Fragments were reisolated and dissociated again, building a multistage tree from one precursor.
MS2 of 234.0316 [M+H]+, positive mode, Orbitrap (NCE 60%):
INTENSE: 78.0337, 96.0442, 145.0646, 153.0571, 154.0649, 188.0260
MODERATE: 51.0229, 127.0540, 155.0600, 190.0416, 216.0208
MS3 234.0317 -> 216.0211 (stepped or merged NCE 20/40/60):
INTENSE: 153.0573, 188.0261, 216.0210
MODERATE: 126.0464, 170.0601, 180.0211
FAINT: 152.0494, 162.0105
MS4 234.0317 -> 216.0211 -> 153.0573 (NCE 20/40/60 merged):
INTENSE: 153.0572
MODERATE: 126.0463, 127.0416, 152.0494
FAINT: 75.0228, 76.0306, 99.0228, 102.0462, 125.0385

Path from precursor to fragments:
C12H9ClNO2+ -(H2O)-> C12H7ClNO+ -(CClO)-> C11H7N+
{"formula": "C12H8ClNO2", "smiles": "O=C(O)c1cc(-c2ccccn2)ccc1Cl"}
